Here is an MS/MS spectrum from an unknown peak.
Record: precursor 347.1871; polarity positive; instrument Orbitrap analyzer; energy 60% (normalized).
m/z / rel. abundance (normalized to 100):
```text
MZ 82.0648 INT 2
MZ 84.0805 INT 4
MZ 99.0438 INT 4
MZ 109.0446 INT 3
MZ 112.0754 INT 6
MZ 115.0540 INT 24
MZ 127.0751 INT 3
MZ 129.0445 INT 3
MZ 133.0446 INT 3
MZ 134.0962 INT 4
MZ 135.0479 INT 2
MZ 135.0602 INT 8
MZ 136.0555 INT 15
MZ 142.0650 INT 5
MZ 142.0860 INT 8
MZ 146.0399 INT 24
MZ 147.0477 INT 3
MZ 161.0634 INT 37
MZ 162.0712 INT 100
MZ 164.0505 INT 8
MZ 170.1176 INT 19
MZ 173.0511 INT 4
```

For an [M+H]+ ion, the uncharged species has mass 347.1871 - 1.0073 = 346.1798 Da.
Neutral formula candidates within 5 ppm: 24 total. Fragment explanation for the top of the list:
C18H23FN4O2 -2.0 ppm, 100%
C9H25F2N8O2P -2.3 ppm, 57%
C11H20F2N10O +2.5 ppm, 76%
C11H23FN10S -3.9 ppm, 71%
Peak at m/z 170.1176: consistent with C9H16NO2+ from C18H23FN4O2, impossible for C11H20F2N10O.
Since C18H23FN4O2 explains more fragment intensity than any rival, it was chosen (-2.0 ppm, RDBE 9).
Explaining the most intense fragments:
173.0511 C10H6FN2+, loss of C8H18N2O2
170.1176 C9H16NO2+, loss of C9H8FN3
142.0860 C7H12NO2+, loss of C11H12FN3
112.0754 C6H10NO+, loss of C12H14FN3O
99.0438 C5H7O2+, loss of C13H17FN4
84.0805 C5H10N+, loss of C13H14FN3O2; tetrahydropyridinium (piperidine type)
Cleaved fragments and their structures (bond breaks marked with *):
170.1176 *CN1CCC(C(=O)OCC)CC1
112.0754 *C(=O)C1CCN(*)CC1
84.0805 *C1CCN(*)CC1
Identification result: ETHYL 1-{[1-(4-FLUOROPHENYL)-5-METHYL-1H-1,2,3-TRIAZOL-4-YL]METHYL}PIPERIDINE-4-CARBOXYLATE (C18H23FN4O2) with SMILES C(C)OC(=O)C1CCN(Cc2nnn(-c3ccc(F)cc3)c2C)CC1.
